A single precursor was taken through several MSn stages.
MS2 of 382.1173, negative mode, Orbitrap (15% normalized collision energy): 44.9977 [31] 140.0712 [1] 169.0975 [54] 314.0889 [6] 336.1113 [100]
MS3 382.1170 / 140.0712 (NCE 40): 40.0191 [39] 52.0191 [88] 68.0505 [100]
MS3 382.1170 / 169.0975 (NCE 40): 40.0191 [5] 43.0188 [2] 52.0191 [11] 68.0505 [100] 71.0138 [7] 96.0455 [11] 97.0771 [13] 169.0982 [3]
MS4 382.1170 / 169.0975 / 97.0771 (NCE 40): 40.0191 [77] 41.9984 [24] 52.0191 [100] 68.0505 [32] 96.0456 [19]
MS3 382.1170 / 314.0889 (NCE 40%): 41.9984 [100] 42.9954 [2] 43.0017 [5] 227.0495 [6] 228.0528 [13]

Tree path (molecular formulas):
C17H21ClN3O5-, minus C10H11ClN2O3 gives C7H10NO2-
C17H21ClN3O5-, minus C9H8ClNO3 gives C8H13N2O2-, minus C3H4O2 gives C5H9N2-
Q: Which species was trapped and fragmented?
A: [M+HCOO]-
Q: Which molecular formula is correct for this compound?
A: C16H20ClN3O3
Q: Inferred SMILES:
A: CC1OC2(CCN(C(=O)NCc3ccccc3Cl)CC2)NC1=O
Q: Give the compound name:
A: N-[(2-chlorophenyl)methyl]-2-methyl-3-oxo-1-oxa-4,8-diazaspiro[4.5]decane-8-carboxamide
